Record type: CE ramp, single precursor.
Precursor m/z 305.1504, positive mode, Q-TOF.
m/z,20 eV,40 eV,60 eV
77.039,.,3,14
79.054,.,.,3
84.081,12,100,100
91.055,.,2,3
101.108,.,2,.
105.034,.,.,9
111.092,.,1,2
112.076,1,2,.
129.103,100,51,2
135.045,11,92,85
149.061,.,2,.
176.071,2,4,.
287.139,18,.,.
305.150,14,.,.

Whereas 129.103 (C6H13N2O+) is the most intense fragment under gentle conditions, 84.081 (C5H10N+) prevails under harsh ones.
Adduct	[M+H]+
Formula	C16H20N2O4
Smiles	C(=O)(CCc1ccc2c(c1)OCO2)NC1CCCCNC1=O
